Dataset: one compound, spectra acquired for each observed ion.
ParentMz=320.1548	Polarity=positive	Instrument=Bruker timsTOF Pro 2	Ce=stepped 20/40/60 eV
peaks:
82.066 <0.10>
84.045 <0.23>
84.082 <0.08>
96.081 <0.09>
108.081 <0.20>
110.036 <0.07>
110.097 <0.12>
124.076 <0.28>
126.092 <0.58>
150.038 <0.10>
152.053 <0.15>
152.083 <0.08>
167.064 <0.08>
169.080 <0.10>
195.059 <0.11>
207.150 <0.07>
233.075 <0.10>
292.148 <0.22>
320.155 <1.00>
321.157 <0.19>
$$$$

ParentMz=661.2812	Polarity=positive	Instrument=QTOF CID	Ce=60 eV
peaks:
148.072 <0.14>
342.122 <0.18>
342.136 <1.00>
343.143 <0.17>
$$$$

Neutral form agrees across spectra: 319.1475 from 320.1548 as [M+H]+, 319.1460 from 661.2812 as [2M+Na]+.
FORMULA	C15H21N5OS
FRAGMENTS	from the [2M+Na]+ precursor, 342.136 C15H21N5NaOS+
SMILES	Cc1c(C(=O)N2CCC(c3nccs3)CC2)nnn1C(C)C
NAME	1-[5-methyl-1-(propan-2-yl)-1H-1,2,3-triazole-4-carbonyl]-4-(1,3-thiazol-2-yl)piperidine
